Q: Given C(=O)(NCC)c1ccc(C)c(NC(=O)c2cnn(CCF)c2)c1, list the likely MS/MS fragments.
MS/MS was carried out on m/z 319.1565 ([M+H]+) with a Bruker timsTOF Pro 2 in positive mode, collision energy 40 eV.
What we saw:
109.1015 66
141.0455 999 C6H6FN2O+
171.0824 141
229.0789 236 C13H10FN2O+
229.1190 20
